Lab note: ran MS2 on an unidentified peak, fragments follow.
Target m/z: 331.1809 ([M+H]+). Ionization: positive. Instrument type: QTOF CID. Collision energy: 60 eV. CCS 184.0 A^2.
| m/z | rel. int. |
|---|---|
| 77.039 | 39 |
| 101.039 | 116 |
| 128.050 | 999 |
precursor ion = C22H23N2O+
formula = C22H22N2O
rdbe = 13
groups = amide; benzene ring; pyridine; piperidine
name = 1-(4-benzylpiperidine-1-carbonyl)isoquinoline
smiles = O=C(c1nccc2ccccc12)N1CCC(Cc2ccccc2)CC1
